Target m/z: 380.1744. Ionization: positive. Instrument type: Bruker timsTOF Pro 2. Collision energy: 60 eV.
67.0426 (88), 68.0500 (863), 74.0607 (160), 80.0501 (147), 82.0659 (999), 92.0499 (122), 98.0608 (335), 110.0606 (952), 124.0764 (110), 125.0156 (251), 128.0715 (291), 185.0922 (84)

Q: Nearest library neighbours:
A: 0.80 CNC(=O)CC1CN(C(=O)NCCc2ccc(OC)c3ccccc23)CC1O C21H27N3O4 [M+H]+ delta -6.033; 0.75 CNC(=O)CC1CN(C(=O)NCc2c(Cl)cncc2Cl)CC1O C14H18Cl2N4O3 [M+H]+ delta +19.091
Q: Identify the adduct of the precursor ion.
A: [M+H]+
Q: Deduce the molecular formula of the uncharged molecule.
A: C19H26ClN3O3
Q: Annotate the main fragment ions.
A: 128.0715 C6H10NO2+, 110.0606 C6H8NO+, 98.0608 C5H8NO+, 82.0659 C5H8N+, 68.0500 C4H6N+
Q: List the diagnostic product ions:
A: 125.0156 = chlorobenzyl
Q: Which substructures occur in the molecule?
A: amide; alcohol; urea; benzene ring; pyrrolidine; aryl chloride
Q: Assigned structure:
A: CNC(=O)CC1CN(C(=O)NCC2CC(c3ccc(Cl)cc3)C2)CC1O
